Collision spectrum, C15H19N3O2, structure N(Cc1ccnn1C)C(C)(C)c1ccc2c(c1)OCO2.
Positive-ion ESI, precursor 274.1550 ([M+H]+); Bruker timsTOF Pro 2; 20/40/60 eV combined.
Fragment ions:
77.039 74
79.055 80
83.061 704
103.055 72
105.071 264
133.065 184
135.045 63
163.076 893
274.156 999
CCS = 160.3
